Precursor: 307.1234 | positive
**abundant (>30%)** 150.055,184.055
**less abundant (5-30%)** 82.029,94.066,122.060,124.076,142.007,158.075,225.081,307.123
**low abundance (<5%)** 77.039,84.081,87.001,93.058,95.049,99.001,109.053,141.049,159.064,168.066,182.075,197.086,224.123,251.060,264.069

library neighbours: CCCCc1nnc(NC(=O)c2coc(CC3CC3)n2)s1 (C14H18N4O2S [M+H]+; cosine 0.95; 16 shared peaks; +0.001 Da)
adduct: [M+H]+
neutral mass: 306.1150
formula: C14H18N4O2S
precursor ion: C14H19N4O2S+
fragments: 184.055 C7H10N3OS+, 150.055 C8H8NO2+, 122.060 C7H8NO+
groups: amide
smiles: CC(C)Cc1nnc(NC(=O)c2coc(CC3CC3)n2)s1
name: 2-(cyclopropylmethyl)-N-[5-(2-methylpropyl)-1,3,4-thiadiazol-2-yl]-1,3-oxazole-4-carboxamide
instrument: Bruker timsTOF Pro 2
collision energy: 40 eV
